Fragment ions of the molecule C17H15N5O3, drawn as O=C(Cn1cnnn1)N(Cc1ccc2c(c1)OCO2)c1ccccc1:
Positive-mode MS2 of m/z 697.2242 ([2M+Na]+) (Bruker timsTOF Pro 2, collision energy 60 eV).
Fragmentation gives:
{"mass": [360.1079, 278.0815, 276.0633, 135.0528, 135.0446], "int": [20, 2, 100, 5, 16]}
